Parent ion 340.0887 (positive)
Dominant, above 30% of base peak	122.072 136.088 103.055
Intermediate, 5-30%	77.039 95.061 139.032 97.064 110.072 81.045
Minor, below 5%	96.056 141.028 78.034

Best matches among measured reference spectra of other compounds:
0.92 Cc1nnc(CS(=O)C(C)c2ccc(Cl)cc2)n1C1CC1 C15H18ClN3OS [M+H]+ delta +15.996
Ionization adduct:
[M+H]+
Formula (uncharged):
C15H18ClN3O2S
Identify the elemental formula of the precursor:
C15H19ClN3O2S+
Seeing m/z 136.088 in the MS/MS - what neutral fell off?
C8H9ClO2S
Motif-indicating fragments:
77.039 = phenyl
Notes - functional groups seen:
sulfone, benzene ring, aryl chloride
In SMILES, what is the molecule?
n1nc(CS(=O)(=O)C(C)c2ccccc2Cl)n(C2CC2)c1C
Known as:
3-{[1-(2-chlorophenyl)ethanesulfonyl]methyl}-4-cyclopropyl-5-methyl-4H-1,2,4-triazole
Instrument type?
Bruker timsTOF Pro 2
Collision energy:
60 eV
CCS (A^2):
170.1
